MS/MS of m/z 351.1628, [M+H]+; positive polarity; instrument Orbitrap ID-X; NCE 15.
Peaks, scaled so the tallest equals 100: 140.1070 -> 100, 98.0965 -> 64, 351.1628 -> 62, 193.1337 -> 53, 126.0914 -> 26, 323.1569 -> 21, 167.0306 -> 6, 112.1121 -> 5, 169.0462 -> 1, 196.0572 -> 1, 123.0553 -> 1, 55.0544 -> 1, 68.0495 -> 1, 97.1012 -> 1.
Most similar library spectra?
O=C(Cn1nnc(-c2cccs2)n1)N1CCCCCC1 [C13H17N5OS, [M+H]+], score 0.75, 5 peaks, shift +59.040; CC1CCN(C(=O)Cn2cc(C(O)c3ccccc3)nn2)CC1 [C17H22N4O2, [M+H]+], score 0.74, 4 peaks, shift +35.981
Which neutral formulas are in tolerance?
C17H20F2N4O2 (+0.3 ppm), C19H26O4S (+1.0 ppm), C22H23ClN2 (+1.6 ppm); 32 CHNOPSFCl formulas within 5 ppm
Empirical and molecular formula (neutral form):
C17H20F2N4O2
Substructure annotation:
amide; benzene ring; piperidine; aryl fluoride
Enter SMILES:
CC1CCCCN1C(=O)Cn1cc(COc2cc(F)cc(F)c2)nn1
